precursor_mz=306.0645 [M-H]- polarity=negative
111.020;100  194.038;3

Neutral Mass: 307.0724
Candidate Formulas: C10H12F3N5OS (+1.0 ppm), C9H19F2NO4S2 (-1.9 ppm), C14H14ClN3O3 (-1.9 ppm), C12H13ClF3N3O (+6.0 ppm), C12H19ClNO4P (-7.3 ppm); 58 CHNOPSFCl formulas within 10 ppm
Formula: C14H14ClN3O3
Groups: amide, benzene ring, aryl chloride
Smiles: Clc1cc(NC(=O)CCn2[nH]c(=O)ccc2=O)ccc1C
Instrument: Bruker timsTOF Pro 2
Collision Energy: 20 eV
Ccs: 170.0
